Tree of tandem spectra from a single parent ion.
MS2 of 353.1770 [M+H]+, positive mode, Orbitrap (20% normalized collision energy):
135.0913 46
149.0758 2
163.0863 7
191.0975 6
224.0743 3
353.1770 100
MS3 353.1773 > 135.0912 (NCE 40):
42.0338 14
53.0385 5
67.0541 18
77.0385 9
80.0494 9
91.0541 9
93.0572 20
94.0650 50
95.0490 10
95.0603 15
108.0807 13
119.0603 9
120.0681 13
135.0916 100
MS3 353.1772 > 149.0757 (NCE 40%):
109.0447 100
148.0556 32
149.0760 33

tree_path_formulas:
C20H22FN4O+ -(C12H11FN2O)-> C8H11N2+
C20H22FN4O+ -(C10H12N4O)-> C10H10F+
{"formula": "C20H21FN4O", "smiles": "Cc1ccc(F)cc1C1(c2noc(C3CCc4cnn(C)c4C3)n2)CC1"}
